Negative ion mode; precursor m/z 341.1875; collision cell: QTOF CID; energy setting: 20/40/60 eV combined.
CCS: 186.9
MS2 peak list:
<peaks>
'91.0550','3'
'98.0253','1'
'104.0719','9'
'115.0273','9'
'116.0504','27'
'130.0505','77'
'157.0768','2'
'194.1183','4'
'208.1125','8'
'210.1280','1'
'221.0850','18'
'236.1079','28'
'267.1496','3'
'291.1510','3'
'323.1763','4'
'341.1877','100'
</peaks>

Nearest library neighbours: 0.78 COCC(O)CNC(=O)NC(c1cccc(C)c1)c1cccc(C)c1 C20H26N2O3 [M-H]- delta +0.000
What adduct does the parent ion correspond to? [M-H]-
What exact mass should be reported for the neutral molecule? 342.1943
Formula: C20H26N2O3
Ion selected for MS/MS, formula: C20H25N2O3-
What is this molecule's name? 1-[bis(2-methylphenyl)methyl]-3-[(2R)-2-hydroxy-3-methoxypropyl]urea
What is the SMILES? COCC(O)CNC(=O)NC(c1ccccc1C)c1ccccc1C
